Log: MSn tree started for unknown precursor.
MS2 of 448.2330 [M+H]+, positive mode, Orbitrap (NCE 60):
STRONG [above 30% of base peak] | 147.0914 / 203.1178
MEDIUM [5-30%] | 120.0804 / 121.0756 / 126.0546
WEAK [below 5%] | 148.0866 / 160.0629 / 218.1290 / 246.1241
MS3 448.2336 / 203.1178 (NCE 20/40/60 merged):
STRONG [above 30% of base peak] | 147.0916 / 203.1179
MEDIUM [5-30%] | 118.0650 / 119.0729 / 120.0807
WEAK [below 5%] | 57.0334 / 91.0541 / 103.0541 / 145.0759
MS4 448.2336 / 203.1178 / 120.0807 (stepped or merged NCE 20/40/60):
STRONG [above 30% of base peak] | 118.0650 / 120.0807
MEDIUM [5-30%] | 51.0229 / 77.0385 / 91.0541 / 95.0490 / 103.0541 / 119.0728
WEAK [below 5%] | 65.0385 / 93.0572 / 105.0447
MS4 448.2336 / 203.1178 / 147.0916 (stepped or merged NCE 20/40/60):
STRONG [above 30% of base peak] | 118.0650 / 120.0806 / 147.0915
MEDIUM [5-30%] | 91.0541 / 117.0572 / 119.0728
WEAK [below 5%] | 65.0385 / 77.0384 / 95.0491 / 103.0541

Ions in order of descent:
C25H30N5O3+, minus C13H15N3O2 gives C12H15N2O+, minus C4H5NO gives C8H10N+
C25H30N5O3+, minus C13H15N3O2 gives C12H15N2O+, minus C3H4O gives C9H11N2+
From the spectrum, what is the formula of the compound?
C25H29N5O3
Name:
1-(1-PROPANOYL-2,3-DIHYDRO-1H-INDOL-5-YL)-4-[4-(PYRIDIN-2-YL)PIPERAZINE-1-CARBONYL]PYRROLIDIN-2-ONE
Give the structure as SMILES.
CCC(=O)N1CCc2cc(N3CC(C(=O)N4CCN(c5ccccn5)CC4)CC3=O)ccc21
